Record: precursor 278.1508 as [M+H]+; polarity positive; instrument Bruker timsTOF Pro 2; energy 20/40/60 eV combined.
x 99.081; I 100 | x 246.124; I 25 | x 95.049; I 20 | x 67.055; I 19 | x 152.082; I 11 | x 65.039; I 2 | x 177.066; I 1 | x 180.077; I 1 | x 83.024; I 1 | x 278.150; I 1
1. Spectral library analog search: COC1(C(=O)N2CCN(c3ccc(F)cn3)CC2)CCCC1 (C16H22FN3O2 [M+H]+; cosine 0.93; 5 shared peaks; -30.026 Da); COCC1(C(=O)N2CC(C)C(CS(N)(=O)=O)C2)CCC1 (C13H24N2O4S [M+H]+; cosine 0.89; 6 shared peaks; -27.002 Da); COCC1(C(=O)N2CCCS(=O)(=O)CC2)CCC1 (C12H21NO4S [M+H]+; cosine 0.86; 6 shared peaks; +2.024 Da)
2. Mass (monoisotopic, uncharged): 277.1426
3. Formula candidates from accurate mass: C11H20FN3O4 (-0.9 ppm), C14H19N3O3 (+3.2 ppm), C12H21F2N3S (+4.0 ppm), C14H19F4N (-6.6 ppm); 13 CHNOPSFCl formulas within 10 ppm
4. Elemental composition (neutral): C14H19N3O3
5. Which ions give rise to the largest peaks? 246.124 C13H16N3O2+, 152.082 C7H10N3O+, 99.081 C6H11O+, 95.049 C6H7O+, 67.055 C5H7+
6. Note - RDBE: 7
7. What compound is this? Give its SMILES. CCCc1nc(-c2noc(C3(OC)CCCC3)n2)co1
